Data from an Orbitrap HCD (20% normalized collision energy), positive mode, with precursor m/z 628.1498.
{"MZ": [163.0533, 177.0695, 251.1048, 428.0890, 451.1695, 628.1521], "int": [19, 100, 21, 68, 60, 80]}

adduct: [M+H]+
formula: C29H27F2N5O5S2
fragments: 177.0695 C6H13N2O2S+; 163.0533 C5H11N2O2S+
smiles: COc1ncc(-c2ccc3nccc(C#CCN4CCN(S(C)(=O)=O)CC4)c3c2)cc1NS(=O)(=O)c1ccc(F)cc1F
